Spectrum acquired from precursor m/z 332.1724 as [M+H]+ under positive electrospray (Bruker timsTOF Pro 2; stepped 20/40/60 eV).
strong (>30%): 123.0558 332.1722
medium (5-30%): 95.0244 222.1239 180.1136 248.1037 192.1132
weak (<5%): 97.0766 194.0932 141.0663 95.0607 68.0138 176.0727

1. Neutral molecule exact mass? 331.1644
2. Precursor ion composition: C16H22N5O3+
3. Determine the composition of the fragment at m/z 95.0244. C4H3N2O+
4. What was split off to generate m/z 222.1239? C5H6N2O
5. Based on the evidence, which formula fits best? C16H21N5O3
6. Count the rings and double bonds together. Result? 9
7. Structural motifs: amide, morpholine, imidazole
8. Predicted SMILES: CCn1ccnc1C(=O)N1CC(C)OC(c2nc(C3CC3)no2)C1
